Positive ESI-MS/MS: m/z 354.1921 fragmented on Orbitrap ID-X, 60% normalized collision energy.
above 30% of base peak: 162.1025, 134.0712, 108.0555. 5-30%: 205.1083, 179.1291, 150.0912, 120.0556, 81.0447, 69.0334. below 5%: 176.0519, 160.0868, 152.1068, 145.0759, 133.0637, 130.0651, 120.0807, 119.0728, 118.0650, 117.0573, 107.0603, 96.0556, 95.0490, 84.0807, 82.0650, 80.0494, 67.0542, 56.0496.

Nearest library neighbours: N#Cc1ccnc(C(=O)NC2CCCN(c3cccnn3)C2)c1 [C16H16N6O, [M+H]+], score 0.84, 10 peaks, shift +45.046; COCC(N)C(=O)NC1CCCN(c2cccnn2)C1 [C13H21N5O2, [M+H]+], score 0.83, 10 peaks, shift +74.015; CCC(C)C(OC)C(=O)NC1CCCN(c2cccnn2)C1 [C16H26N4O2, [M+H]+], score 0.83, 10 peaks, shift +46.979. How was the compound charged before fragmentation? [M+H]+. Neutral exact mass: 353.1852. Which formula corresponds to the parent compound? C19H23N5O2. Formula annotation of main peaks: 162.1025 C9H12N3+, 134.0712 C7H8N3+, 108.0555 C5H6N3+. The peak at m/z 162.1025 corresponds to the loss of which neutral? C10H12N2O2. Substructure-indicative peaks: 84.0807 = tetrahydropyridinium (piperidine type). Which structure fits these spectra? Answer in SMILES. O=C(NC1CCCN(c2cccnn2)C1)C1CCOC1c1cccnc1.
